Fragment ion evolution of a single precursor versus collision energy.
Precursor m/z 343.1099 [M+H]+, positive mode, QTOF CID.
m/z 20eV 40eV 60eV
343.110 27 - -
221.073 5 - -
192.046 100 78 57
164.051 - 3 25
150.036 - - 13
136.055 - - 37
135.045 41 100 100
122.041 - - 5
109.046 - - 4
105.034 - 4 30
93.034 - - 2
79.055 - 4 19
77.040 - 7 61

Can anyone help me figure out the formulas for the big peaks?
192.046 C10H7FNO2+, 164.051 C9H7FNO+, 150.036 C8H5FNO+, 136.055 C8H7FN+
So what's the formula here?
C18H15FN2O4
Predicted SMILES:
O=C1CCc2cc(C(=O)NCc3cccc4c3OCO4)c(F)cc2N1
